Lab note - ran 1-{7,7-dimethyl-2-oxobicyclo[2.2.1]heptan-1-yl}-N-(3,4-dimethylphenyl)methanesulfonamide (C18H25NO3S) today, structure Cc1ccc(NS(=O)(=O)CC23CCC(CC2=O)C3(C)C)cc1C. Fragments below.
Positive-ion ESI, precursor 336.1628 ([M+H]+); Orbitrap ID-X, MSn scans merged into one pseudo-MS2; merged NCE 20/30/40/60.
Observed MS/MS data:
mz: 43.0178 67.0541 81.0697 93.0697 106.0650 109.1010 121.0883 123.1166 151.1116 215.0738 272.2012 336.1620
RelativeIntensity: 29 25 36 17 25 46 33 24 55 100 21 55
ann: [C2H3O+] [C5H7+] [C6H9+] [C7H9+] [C7H8N+] [C8H13+] [C8H11N+] [C9H15+] [C10H15O+] [C10H15O3S+] - [C18H26NO3S+]
